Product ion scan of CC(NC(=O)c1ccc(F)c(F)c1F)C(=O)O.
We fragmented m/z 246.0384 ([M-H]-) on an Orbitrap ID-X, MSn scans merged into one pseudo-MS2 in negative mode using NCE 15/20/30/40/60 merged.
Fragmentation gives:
111.0049 ... 100
131.0111 ... 74
90.9988 ... 65
182.0417 ... 60
93.0144 ... 58
167.0183 ... 49
138.0157 ... 43
113.0207 ... 41
